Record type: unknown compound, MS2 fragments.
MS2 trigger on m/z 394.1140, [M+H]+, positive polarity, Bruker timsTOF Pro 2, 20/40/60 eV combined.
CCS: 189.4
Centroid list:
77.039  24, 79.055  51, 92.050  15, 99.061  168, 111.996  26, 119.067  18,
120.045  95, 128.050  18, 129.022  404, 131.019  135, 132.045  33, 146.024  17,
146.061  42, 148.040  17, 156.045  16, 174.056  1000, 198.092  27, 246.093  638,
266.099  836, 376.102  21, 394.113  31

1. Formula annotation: C19H18ClF2N3O2
2. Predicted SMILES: O=C(Nc1ccc(Cl)cn1)c1ccccc1NC(=O)C1CCC(F)(F)CC1
3. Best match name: N-(5-chloropyridin-2-yl)-2-(4,4-difluorocyclohexaneamido)benzamide
